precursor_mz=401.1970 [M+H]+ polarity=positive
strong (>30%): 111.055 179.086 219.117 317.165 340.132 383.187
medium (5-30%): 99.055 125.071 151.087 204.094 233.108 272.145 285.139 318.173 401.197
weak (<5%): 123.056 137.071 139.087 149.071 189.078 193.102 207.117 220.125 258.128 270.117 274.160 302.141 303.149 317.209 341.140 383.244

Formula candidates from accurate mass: C24H24N4O2 (-0.5 ppm), C11H29ClN10O2S (+3.3 ppm), C9H22F6N10O (+3.7 ppm); 48 CHNOPSFCl formulas within 5 ppm
MolecularFormula: C24H24N4O2
SMILES: Cc1[nH]nc2c1C(c1cc(CO)cc(-c3ccccc3)c1)(C(C)C)C(C#N)=C(N)O2
What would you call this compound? SHIN1
Instrument: Orbitrap ID-X
Energy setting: 30% (normalized)
